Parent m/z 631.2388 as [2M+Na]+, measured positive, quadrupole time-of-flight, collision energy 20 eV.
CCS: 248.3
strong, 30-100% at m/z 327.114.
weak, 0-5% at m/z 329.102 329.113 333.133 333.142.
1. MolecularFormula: C16H20N2O2S
